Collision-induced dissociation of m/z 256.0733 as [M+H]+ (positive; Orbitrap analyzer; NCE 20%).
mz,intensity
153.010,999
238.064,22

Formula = C12H14ClNO3
Precursor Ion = C12H15ClNO3+
Groups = carboxylic acid; amide; benzene ring; aryl chloride
Smiles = Cc1cc(Cl)ccc1C(=O)NC(C)CC(=O)O
